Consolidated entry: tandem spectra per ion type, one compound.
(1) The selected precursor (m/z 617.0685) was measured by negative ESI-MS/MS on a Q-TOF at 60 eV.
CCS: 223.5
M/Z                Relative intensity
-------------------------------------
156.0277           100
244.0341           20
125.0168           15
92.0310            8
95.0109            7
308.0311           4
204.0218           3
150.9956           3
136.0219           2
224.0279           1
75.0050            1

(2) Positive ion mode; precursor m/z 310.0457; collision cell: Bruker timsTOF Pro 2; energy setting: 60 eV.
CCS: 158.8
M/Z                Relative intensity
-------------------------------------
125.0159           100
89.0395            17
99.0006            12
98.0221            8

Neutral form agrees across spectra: 309.0379 from 617.0685 as [2M-H]-; 309.0384 from 310.0457 as [M+H]+.
{"formula": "C12H11ClF3NO3", "fragments": "from the [M+H]+ precursor, 98.0221 C2H3F3N+", "smiles": "O=C(O)CC(NC(=O)Cc1cccc(Cl)c1)C(F)(F)F"}
